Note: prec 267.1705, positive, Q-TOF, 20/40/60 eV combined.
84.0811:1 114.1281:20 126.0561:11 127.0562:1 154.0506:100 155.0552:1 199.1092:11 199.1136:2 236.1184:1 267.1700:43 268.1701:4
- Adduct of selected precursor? [M+H]+
- Monoisotopic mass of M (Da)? 266.1630
- Formula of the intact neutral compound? C14H22N2O3
- 2D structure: CCN(C(=O)CCN1C(=O)CCC1=O)C1CCCC1
